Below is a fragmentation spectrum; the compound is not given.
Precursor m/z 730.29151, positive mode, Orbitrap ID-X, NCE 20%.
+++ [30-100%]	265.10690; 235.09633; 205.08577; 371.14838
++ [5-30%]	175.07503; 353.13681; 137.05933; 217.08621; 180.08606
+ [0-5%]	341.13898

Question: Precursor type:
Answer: [M+NH4]+
Question: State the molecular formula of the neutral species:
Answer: C33H44O17
Question: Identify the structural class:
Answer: Lignan glycosides
Question: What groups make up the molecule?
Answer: alcohol; methoxy; glycoside; benzene ring
Question: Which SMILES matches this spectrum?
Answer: COc1cc(C2OCC3C(c4cc(OC)c(OC5OC(CO)C(O)C(O)C5O)c(OC)c4)OCC23)ccc1OC1OC(CO)C(O)C(O)C1O
Question: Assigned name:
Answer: (+)-Medioresinol Di-O-
